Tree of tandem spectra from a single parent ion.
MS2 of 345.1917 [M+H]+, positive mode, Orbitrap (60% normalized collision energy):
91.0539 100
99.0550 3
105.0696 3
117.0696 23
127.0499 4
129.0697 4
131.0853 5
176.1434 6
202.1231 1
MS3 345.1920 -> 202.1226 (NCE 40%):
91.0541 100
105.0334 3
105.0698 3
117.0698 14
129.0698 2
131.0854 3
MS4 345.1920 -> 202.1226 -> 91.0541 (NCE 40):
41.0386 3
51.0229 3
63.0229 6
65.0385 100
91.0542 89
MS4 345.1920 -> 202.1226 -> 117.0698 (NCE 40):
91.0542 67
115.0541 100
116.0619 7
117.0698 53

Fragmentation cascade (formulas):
C18H25N4O3+ -(C5H9N3O2)-> C13H16NO+ -(C6H9NO)-> C7H7+
C18H25N4O3+ -(C5H9N3O2)-> C13H16NO+ -(C4H7NO)-> C9H9+
Question: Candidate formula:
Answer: C18H24N4O3
Question: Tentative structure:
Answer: O=C(NCCN1C(=O)CNC1=O)N1CCC(Cc2ccccc2)CC1
